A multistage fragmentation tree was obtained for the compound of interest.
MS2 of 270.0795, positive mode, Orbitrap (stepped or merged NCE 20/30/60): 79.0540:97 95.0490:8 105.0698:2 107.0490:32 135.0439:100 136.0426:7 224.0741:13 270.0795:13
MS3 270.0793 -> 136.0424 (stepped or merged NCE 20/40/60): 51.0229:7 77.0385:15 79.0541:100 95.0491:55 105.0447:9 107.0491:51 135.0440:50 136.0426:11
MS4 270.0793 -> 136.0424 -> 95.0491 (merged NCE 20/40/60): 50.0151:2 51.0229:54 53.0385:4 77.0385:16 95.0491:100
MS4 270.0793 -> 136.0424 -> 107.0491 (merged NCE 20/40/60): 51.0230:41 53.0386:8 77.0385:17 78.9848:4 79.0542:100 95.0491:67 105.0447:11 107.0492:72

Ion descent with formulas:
C12H16NO4S+ -(C8H6O2)-> C4H10NO2S+
- Which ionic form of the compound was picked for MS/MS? [M+H]+
- What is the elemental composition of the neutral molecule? C12H15NO4S
- Structure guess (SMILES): O=C(O)C(c1ccccc1)N1CCS(=O)(=O)CC1
